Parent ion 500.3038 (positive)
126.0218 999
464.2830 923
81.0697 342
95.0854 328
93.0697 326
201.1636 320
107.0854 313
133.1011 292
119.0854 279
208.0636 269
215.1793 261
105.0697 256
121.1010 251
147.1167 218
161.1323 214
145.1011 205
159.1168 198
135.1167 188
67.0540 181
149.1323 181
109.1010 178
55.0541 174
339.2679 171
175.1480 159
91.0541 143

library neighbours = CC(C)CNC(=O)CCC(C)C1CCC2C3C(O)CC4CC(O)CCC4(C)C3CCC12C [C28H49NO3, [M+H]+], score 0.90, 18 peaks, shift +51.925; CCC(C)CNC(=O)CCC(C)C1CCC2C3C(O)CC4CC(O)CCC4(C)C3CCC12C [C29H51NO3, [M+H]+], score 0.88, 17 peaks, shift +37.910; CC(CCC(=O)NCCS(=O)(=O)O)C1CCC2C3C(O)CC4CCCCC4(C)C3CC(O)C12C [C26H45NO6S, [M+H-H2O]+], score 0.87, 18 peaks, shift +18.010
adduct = [M+H]+
formula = C26H45NO6S
fragments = 464.2830 C26H42NO4S+; 126.0218 C2H8NO3S+; 81.0697 C6H9+
class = Steroids and steroid derivatives / Bile acids, alcohols and derivatives
np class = Terpenoids / Steroids / Cholane steroids
smiles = CC(CCC(=O)NCCS(=O)(=O)O)C1CCC2C3C(O)CC4CC(O)CCC4(C)C3CCC12C
instrument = Orbitrap ID-X, MSn scans merged into one pseudo-MS2
collision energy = merged NCE 15/20/40/60
